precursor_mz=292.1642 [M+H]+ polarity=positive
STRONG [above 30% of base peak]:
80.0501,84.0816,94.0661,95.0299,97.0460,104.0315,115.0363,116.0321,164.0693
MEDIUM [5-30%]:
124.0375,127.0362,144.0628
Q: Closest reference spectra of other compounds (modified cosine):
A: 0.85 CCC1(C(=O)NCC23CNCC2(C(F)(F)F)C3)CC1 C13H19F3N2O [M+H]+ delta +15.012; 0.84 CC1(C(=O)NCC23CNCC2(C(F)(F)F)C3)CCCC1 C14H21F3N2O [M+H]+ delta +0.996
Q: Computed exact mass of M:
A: 291.1558
Q: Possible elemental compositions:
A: C8H18FN9O2 (+0.6 ppm), C9H22N7O2P (-1.2 ppm), C13H20F3N3O (+3.7 ppm), C12H22FN3O4 (-8.6 ppm); 15 CHNOPSFCl formulas within 10 ppm
Q: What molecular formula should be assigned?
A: C13H20F3N3O
Q: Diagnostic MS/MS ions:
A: 84.0816 = tetrahydropyridinium (piperidine type)
Q: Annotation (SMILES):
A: CNC1CC(C(=O)NCC23CNCC2(C(F)(F)F)C3)C1
Q: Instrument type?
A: Bruker timsTOF Pro 2
Q: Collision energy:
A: 60 eV
Q: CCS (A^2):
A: 166.8
